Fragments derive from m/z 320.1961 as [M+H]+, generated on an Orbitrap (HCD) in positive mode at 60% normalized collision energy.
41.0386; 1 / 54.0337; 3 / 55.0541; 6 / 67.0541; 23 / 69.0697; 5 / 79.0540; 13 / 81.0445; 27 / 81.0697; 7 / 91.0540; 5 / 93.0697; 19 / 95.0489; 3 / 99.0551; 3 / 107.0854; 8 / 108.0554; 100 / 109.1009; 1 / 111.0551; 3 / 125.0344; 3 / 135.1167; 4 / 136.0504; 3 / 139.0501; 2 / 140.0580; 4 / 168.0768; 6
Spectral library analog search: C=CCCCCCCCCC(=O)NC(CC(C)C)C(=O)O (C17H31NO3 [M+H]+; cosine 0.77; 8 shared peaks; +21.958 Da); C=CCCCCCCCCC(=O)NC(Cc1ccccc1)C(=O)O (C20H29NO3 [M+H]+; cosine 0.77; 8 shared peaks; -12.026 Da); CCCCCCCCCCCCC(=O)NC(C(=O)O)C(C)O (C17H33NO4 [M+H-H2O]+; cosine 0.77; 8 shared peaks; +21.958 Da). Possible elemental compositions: C12H26ClN7O (+0.3 ppm), C12H25F4N3O2 (+1.7 ppm), C15H27F2N3S (-1.7 ppm), C17H25N3O3 (-2.4 ppm); 8 CHNOPSFCl formulas within 5 ppm. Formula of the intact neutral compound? C17H25N3O3. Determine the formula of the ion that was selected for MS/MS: C17H26N3O3+. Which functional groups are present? ester; amide; methoxy; pyrazole. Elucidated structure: COC(=O)C1c2cn[nH]c2CN1C(=O)CCC1CCCCCC1.
